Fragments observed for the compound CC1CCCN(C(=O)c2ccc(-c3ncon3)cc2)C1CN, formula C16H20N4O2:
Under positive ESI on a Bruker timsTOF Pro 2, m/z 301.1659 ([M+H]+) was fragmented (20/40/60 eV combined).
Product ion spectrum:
abundant, 30-100%: 102.0344 [C7H4N+] 130.0306 [C8H4NO+] 284.1403 [C16H18N3O2+] | less abundant, 5-30%: 241.1346 258.1609 [C15H20N3O+] | low abundance, 0-5%: 75.0233 [C6H3+] 95.0860 [C7H11+] 120.0455 [C7H6NO+]
CCS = 175.9
